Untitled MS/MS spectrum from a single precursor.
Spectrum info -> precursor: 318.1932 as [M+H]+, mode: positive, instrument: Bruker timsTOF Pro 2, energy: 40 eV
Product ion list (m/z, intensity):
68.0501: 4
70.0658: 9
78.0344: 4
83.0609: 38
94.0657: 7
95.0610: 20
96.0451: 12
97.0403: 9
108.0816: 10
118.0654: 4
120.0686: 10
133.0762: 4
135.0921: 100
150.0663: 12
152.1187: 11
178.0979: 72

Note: [M+H]+ assumed; M = 318.1932 - 1.0073 = 317.1859 Da.
Q: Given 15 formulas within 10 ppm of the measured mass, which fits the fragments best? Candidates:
C16H23N5O2 +2.4 ppm, 89%
C14H28N3O3P -2.9 ppm, 68%
C11H21F2N9 -9.1 ppm, 61%
Fragment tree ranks C16H23N5O2 first (+2.4 ppm, RDBE 8).
Here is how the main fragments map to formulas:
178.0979 C9H12N3O+, loss of C7H12N2O
152.1187 C8H14N3+, loss of C8H10N2O2
150.0663 C7H8N3O+, loss of C9H16N2O
135.0921 C8H11N2+, loss of C8H13N3O2
120.0686 C7H8N2+, loss of C9H16N3O2
108.0816 C7H10N+, loss of C9H14N4O2
96.0451 C5H6NO+, loss of C11H18N4O
95.0610 C5H7N2+, loss of C11H17N3O2
83.0609 C4H7N2+, loss of C12H17N3O2
Annotated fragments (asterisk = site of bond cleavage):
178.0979 *C(=O)N1CCC(n2cc(C)cn2)C1
152.1187 *N1CCC(n2cc(C)cn2)C1
135.0921 *CCC(C*)n1cc(C)cn1
96.0451 *C(=O)N1CCC(*)C1
What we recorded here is 3-(4-methyl-1H-pyrazol-1-yl)-N-[3-methyl-5-(propan-2-yl)-1,2-oxazol-4-yl]pyrrolidine-1-carboxamide, with formula C16H23N5O2 and SMILES Cc1cnn(C2CCN(C(=O)Nc3c(C)noc3C(C)C)C2)c1.
